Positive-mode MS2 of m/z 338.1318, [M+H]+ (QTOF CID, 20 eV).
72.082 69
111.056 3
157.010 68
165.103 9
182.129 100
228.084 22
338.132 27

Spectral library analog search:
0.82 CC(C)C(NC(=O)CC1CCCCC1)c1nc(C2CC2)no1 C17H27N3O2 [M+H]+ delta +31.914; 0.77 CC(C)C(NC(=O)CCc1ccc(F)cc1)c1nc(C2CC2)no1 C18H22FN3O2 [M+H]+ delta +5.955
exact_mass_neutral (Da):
337.1238
Candidate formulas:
C11H15N9O4 (-0.5 ppm), C16H17F2N3O3 (+2.2 ppm), C13H24ClF4NS (-2.6 ppm), C9H22F2N3O6P (+9.2 ppm); 59 CHNOPSFCl formulas within 10 ppm
What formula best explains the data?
C16H17F2N3O3
Peak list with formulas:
228.084 C11H12F2NO2+, 182.129 C9H16N3O+, 165.103 C9H13N2O+, 157.010 C7H3F2O2+, 72.082 C4H10N+
What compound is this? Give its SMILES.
CC(C)C(NC(=O)c1c(O)cc(F)cc1F)c1nc(C2CC2)no1
